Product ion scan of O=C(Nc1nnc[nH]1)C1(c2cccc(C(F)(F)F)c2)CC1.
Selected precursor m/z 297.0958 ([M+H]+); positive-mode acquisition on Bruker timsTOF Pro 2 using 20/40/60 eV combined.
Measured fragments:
297.0962 (100), 165.0515 (89), 185.0580 (66), 145.0456 (30), 116.0624 (25), 164.0440 (24), 277.0897 (21), 115.0546 (20), 279.0856 (15), 111.0668 (11)
Ion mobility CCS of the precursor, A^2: 166.9
